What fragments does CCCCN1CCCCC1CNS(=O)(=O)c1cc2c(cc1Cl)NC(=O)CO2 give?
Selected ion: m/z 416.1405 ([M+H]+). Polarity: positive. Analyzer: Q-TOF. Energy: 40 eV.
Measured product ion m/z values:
mz = { 81.0702, 86.0968, 98.0969, 100.1125, 112.1127, 126.1285, 140.1441, 154.1599, 245.9629, 360.0766, 416.1405 };
RelativeIntensity = { 0.05, 0.03, 0.19, 0.14, 0.17, 0.03, 0.21, 1.00, 0.02, 0.04, 0.24 };
annotation = ["C6H9+", "C5H12N+", "C6H12N+", "C6H14N+", "C7H14N+", "C8H16N+", "C9H18N+", "C10H20N+", "C8H5ClNO4S+", "C14H19ClN3O4S+", "C18H27ClN3O4S+"]
